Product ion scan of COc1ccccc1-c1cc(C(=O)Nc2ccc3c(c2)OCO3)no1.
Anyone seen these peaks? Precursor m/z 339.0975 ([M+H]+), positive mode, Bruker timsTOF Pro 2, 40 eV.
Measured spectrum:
++, 5-30%: m/z 77.039 [C6H5+], 91.055 [C7H7+], 116.050 [C8H6N+], 137.047 [C7H7NO2+], 145.040, 164.035 [C8H6NO3+], 173.035 [C9H5N2O2+], 201.029 [C10H5N2O3+], 321.087 [C18H13N2O4+]
+++, above 30% of base peak: m/z 135.045, 136.042 [C7H6NO2+], 202.051 [C11H8NO3+]
